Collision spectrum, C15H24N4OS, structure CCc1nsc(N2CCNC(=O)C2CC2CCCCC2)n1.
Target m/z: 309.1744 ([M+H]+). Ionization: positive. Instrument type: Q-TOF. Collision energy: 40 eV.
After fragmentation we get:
M/Z	74.007	83.086	88.022	98.061	101.017	102.025	127.033	130.044	152.144	156.060	180.139	264.153	281.180	309.175
Abund	27	34	33	28	97	25	28	68	157	999	34	21	23	46
label	-	C6H11+	-	C5H8NO+	C3H5N2S+	-	C5H7N2S+	C4H8N3S+	C10H18N+	C6H10N3S+	C11H18NO+	C14H22N3S+	C14H25N4S+	C15H25N4OS+
